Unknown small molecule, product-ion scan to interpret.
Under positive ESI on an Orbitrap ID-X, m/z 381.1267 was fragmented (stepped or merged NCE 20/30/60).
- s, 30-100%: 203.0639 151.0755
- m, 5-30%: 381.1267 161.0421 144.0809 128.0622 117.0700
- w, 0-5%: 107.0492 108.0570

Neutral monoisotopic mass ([M+H]+): 381.1267 - 1.0073 = 380.1194 Da
Neutral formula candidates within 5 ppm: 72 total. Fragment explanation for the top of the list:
C21H20N2O3S -0.1 ppm, 100%
C15H19F3N2O6 -0.3 ppm, 100%
C13H16N8O6 +0.4 ppm, 100%
C11H18F2N8O3S +0.9 ppm, 100%
Fragments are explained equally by C21H20N2O3S and C13H16N8O6; identified formula C21H20N2O3S (-0.1 ppm, RDBE 13).
Product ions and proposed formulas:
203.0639 C11H11N2S+, loss of C10H10O3
151.0755 C9H11O2+, loss of C12H10N2OS
Proposed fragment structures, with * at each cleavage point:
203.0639 *Nc1nc2c(s1)CCc1ccccc1-2
151.0755 *Cc1ccc(OC)c(OC)c1
Everything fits COc1ccc(CC(=O)Nc2nc3c(s2)CCc2ccccc2-3)cc1OC, a C21H20N2O3S molecule.
